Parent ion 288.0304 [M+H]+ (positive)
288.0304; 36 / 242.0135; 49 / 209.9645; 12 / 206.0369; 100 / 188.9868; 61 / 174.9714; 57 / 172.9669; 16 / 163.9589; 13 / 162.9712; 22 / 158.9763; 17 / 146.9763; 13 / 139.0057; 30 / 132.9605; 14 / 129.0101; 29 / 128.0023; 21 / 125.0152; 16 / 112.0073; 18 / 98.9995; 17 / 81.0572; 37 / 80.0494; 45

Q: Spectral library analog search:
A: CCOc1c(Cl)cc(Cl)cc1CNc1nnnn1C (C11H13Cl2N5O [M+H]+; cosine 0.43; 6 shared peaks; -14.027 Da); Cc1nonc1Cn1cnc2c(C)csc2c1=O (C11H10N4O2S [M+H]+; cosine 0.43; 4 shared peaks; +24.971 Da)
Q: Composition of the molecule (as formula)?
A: C11H11Cl2N3O2
Q: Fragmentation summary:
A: 188.9868 C8H7Cl2O+, 174.9714 C7H5Cl2O+, 162.9712 C6H5Cl2O+, 129.0101 C6H6ClO+, 112.0073 C6H5Cl+
Q: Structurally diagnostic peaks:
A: 125.0152 = chlorobenzyl
Q: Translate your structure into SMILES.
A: OCc1cn(CCOc2c(Cl)cccc2Cl)nn1
Q: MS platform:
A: Orbitrap ID-X
Q: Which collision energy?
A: merged NCE 20/30/60
